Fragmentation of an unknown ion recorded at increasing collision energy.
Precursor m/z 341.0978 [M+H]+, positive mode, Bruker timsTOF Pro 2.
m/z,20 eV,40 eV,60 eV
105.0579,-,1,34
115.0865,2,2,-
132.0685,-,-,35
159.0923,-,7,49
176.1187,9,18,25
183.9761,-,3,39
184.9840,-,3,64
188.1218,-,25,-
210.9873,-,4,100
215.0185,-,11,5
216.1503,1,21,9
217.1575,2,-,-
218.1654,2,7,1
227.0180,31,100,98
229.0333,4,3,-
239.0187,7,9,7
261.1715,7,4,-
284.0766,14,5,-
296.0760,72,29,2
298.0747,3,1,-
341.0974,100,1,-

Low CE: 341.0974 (C14H22BrN4O+) most intense. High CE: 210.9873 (C8H8BrN2+) most intense.
Formula	C14H21BrN4O
Name	2-[5-bromo-8-(dimethylamino)-1,2,3,4-tetrahydro-2,7-naphthyridin-2-yl]butanamide
Smiles	CCC(C(N)=O)N1CCc2c(Br)cnc(N(C)C)c2C1
